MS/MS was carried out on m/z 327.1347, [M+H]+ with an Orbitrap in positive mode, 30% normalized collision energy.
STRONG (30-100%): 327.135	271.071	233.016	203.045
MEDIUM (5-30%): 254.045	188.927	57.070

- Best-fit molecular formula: C18H18N2O4
- Which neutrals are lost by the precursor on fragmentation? C4H8 (butene) to 271.071
- Annotation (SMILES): c1c(C(=O)NCC(C)C)ccc2c1C(=O)N(Cc1ccco1)C2=O
